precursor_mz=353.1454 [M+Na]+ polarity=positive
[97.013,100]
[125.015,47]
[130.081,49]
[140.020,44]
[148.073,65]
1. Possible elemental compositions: C8H24Cl2N10 (-0.2 ppm), C17H25F2O2P (+0.5 ppm), C16H21F3N2O2 (+2.0 ppm), C18H22N2O4 (-5.4 ppm), C12H28FN2O3PS (+5.9 ppm); 44 CHNOPSFCl formulas within 10 ppm
2. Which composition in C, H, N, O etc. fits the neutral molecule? C16H21F3N2O2
3. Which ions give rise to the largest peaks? 148.073 C7H11NNaO+, 140.020 C3H3F3N2O+, 97.013 C2H2F3N+
4. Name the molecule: 3-(4-hydroxycyclohexyl)-1-(1,1,1-trifluoro-3-phenylpropan-2-yl)urea
5. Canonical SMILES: O=C(NC1CCC(O)CC1)NC(Cc1ccccc1)C(F)(F)F
6. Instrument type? Bruker timsTOF Pro 2
7. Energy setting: 60 eV
8. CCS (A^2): 183.4
